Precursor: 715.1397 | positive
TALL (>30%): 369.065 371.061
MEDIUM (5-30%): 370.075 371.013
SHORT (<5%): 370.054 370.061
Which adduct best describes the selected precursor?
[2M+Na]+
Mass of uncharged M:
346.0754
Formula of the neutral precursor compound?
C14H19ClN2O4S
MS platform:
Bruker timsTOF Pro 2
Energy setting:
20 eV
CCS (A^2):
252.5
